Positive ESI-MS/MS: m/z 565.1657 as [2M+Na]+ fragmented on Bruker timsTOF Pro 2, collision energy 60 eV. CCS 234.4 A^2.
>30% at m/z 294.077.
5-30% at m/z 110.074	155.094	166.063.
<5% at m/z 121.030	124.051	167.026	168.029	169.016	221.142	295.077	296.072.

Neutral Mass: 271.0878
Formula: C12H17NO4S
Smiles: CCN(CCO)S(=O)(=O)c1ccc2c(c1)CCO2
